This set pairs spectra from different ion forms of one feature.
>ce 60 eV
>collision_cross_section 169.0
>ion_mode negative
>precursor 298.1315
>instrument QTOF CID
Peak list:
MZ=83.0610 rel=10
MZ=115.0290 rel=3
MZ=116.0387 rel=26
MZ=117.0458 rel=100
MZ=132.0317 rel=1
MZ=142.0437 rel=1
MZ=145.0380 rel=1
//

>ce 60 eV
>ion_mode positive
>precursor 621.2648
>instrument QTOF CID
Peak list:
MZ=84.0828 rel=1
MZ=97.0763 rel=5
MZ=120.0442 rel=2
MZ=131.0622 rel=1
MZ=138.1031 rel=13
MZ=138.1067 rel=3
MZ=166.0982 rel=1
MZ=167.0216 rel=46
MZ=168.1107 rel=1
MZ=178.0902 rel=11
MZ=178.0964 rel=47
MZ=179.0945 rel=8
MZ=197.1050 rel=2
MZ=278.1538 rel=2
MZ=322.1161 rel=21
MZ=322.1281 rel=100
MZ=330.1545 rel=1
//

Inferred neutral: 299.1388 from 298.1315 as [M-H]-, 299.1378 from 621.2648 as [2M+Na]+
- Candidate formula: C15H17N5O2
- Major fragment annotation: from the [M-H]- precursor, 117.0458 C7H5N2-; 116.0387 C7H4N2-
- What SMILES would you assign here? c12cccc(C(=O)OCc3nnc(C)n3CCC)c1[nH]nc2
